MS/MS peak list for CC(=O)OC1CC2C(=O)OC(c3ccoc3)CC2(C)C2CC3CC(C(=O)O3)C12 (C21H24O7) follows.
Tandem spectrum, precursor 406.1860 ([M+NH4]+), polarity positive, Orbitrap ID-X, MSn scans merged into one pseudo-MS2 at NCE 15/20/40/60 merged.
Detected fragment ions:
strong (>30%): 143.085 [C11H11+] 145.101 [C11H13+] 329.138 [C19H21O5+] 347.149 [C19H23O6+]
medium (5-30%): 105.070 [C8H9+] 121.028 [C7H5O2+] 237.127 [C17H17O+] 275.128 [C16H19O4+]
